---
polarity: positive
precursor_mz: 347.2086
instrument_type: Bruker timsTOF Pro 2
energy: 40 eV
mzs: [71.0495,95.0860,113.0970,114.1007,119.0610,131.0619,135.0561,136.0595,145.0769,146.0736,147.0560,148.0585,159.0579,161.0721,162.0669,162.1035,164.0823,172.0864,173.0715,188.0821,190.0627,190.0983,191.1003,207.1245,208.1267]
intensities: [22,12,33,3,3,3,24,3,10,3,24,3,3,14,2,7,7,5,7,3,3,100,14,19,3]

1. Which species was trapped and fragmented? [M+H]+
2. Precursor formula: C18H27N4O3+
3. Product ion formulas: 190.0983 C10H12N3O+; 147.0560 C8H7N2O+; 135.0561 C7H7N2O+; 113.0970 C7H13O+; 71.0495 C4H7O+
4. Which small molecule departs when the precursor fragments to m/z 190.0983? C8H15NO2
5. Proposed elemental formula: C18H26N4O3
6. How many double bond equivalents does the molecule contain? 8
7. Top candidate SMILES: CCC1OCCCC1C(=O)N1CCN(c2ncccc2C(N)=O)CC1
